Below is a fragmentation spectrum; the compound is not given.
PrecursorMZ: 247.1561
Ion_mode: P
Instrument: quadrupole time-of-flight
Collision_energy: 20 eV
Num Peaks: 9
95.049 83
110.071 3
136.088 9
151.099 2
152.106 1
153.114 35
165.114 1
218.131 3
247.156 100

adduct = [M+H]+
formula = C13H18N4O
name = 2-methyl-N-[(5-methylfuran-2-yl)methyl]-5H,6H,7H,8H-[1,2,4]triazolo[1,5-a]pyridin-6-amine
smiles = Cc1nc2n(n1)CC(NCc1ccc(C)o1)CC2
